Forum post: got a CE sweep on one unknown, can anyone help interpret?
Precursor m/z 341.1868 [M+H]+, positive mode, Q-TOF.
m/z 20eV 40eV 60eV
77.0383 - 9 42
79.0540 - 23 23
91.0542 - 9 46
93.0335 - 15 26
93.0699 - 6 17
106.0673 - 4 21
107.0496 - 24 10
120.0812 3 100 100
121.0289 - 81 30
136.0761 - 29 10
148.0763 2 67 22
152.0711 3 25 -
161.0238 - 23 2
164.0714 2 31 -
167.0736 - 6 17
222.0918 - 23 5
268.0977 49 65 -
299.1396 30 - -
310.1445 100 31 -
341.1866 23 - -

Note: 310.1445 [C19H20NO3+] is the top peak at low CE, replaced by 120.0812 [C8H10N+] once the energy is high.
1. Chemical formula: C20H24N2O3
2. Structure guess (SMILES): CNC(=O)c1cccc(OCC(=O)N(c2ccccc2C)C(C)C)c1
